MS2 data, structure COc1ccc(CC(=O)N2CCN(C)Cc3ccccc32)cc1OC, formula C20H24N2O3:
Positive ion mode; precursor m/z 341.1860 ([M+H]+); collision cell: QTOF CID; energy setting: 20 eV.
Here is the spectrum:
132.0810 20 C9H10N+
134.0967 3 C9H12N+
151.0756 16 C9H11O2+
163.1233 86 C10H15N2+
206.1179 5 C12H16NO2+
210.1126 5 C11H16NO3+
234.1128 6 C13H16NO3+
284.1287 2 C17H18NO3+
310.1444 100 C19H20NO3+
341.1865 94 C20H25N2O3+
